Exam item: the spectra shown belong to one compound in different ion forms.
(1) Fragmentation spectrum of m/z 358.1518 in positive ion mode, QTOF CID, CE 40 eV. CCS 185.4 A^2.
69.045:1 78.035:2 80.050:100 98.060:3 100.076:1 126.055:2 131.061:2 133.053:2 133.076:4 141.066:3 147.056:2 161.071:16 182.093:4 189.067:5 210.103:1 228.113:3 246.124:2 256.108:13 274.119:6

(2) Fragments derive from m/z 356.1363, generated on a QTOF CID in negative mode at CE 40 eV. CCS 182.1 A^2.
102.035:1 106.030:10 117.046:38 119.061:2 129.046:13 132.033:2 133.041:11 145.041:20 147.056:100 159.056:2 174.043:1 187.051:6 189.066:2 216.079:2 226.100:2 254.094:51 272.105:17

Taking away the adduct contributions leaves 357.1445 from 358.1518 as [M+H]+, 357.1436 from 356.1363 as [M-H]-.
1. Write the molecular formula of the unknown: C17H19N5O4
2. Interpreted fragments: from the [M-H]- precursor, 272.105 C14H14N3O3-; 254.094 C14H12N3O2-; 147.056 C8H7N2O-; 145.041 C8H5N2O-; 117.046 C7H5N2-
3. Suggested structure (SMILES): Cc1noc(C2CC(O)CN2CC(=O)N2CC(=O)Nc3ccccc32)n1
